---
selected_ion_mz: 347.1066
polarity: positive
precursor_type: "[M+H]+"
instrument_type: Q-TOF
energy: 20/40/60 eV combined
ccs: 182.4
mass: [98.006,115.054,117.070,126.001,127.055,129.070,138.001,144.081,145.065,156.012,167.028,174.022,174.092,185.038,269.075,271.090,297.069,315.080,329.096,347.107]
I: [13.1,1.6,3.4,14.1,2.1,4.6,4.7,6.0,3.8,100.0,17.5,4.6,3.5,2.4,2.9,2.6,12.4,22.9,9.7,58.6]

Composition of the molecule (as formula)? C17H18N2O4S
Canonical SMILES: COCc1nc(C(=O)N2CC(C(=O)O)C(c3ccccc3)C2)cs1
Exam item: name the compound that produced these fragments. rac-(3R,4R)-1-[2-(methoxymethyl)-1,3-thiazole-4-carbonyl]-4-phenylpyrrolidine-3-carboxylic acid
